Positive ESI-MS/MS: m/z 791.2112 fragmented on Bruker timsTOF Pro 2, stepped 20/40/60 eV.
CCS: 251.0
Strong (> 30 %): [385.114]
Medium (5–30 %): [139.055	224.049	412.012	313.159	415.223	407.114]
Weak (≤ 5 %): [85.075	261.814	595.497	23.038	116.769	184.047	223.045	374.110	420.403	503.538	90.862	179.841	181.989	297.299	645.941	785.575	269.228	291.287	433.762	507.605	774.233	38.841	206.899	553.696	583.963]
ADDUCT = [2M+Na]+
FORMULA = C18H16F4N2O3
FRAGMENTS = 223.045 C9H7F3N2Na+
SMILES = O=C(NC1CCCOc2ccc(F)cc21)c1ccc(OCC(F)(F)F)nc1
